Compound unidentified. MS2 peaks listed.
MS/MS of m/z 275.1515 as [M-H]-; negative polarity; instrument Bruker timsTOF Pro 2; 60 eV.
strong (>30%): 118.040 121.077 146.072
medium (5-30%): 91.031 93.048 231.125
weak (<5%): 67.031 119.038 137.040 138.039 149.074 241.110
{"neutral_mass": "276.1586", "formula": "C14H20N4O2", "smiles": "CC1(C)C(=O)NCCN1C(=O)c1[nH]nc2c1CCCC2"}
